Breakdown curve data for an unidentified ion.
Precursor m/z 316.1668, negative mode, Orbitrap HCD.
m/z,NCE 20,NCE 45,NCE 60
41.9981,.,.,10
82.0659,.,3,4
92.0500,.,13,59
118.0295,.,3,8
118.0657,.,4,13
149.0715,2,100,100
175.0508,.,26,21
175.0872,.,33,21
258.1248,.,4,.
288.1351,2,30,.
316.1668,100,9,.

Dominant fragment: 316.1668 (C17H22N3O3-) at low energy, 149.0715 (C8H9N2O-) at high energy.
Question: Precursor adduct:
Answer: [M-H]-
Question: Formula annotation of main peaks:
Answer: 288.1351 C15H18N3O3-, 175.0872 C10H11N2O-, 175.0508 C9H7N2O2-, 149.0715 C8H9N2O-, 118.0657 C8H8N-, 92.0500 C6H6N-, 41.9981 CNO-
Question: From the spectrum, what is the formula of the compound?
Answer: C17H23N3O3
Question: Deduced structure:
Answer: CNC(=O)c1cccc(NC(=O)C2(N3CCOCC3)CCC2)c1
Question: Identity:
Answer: N-methyl-3-[1-(morpholin-4-yl)cyclobutaneamido]benzamide
